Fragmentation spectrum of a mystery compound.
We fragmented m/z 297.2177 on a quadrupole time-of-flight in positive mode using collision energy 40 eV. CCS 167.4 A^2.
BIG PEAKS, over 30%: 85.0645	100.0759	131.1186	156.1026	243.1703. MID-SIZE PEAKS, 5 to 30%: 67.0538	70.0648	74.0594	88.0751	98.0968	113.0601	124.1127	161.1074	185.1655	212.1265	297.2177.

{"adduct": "[M+H]+", "formula": "C16H28N2O3", "smiles": "C1CCC(C(=O)N2CCOC(CN(C)CC3CC3)C2)CO1", "name": "(cyclopropylmethyl)(methyl){[4-(oxane-3-carbonyl)morpholin-2-yl]methyl}amine"}
